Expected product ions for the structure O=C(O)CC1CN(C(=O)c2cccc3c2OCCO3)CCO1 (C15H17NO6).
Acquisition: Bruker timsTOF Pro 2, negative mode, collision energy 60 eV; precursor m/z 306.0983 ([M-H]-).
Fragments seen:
Large (over 30%): 91.0188 [C6H3O-]; 92.0264 [C6H4O-]; 109.0293 [C6H5O2-]; 135.0447 [C8H7O2-]. Medium (5 to 30%): 79.0190 [C5H3O-]; 107.0137 [C6H3O2-]; 108.0216 [C6H4O2-]; 159.0321; 172.0414 [C10H6NO2-]. Small (up to 5%): 153.0181 [C7H5O4-].
